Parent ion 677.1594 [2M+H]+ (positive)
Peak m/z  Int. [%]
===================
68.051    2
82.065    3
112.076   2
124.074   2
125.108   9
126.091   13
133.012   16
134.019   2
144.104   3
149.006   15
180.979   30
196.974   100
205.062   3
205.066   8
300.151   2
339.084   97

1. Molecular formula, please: C15H18N2O3S2
2. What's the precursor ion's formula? C30H37N4O6S4+
3. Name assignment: N-[(1-methyl-2-oxopiperidin-4-yl)methyl]-1-benzothiophene-3-sulfonamide
4. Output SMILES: CN1CCC(CNS(=O)(=O)c2csc3ccccc23)CC1=O
5. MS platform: Bruker timsTOF Pro 2
6. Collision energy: 60 eV
7. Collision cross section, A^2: 245.4
